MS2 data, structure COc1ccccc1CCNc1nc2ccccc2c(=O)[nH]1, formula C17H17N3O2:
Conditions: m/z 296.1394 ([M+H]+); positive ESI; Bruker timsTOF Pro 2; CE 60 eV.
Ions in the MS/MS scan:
80.0597:26
103.0552:100 (C8H7+)
105.0699:32 (C8H9+)
106.0745:25
147.0316:19
